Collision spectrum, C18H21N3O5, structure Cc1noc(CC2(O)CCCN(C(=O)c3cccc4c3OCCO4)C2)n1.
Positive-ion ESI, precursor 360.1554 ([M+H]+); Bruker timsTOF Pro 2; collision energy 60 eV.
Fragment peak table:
strong (>30%): 107.013 163.040
medium (5-30%): 77.040 79.055 107.050 135.045 137.024
Collision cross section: 180.6
